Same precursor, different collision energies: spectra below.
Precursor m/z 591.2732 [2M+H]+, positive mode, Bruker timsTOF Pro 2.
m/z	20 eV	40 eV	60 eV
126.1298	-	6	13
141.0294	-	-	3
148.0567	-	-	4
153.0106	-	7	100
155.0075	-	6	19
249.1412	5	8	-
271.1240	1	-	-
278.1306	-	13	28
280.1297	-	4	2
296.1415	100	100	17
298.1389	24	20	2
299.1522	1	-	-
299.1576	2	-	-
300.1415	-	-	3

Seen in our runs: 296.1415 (C16H23ClNO2+) tops the low-energy scan, 153.0106 (C8H6ClO+) tops the high-energy scan.
Question: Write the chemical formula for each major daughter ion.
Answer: 296.1415 C16H23ClNO2+, 278.1306 C16H21ClNO+, 153.0106 C8H6ClO+
Question: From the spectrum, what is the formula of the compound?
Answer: C16H22ClNO2
Question: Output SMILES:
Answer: Cc1cc(C(=O)N2CCC(O)CC(C)(C)C2)ccc1Cl
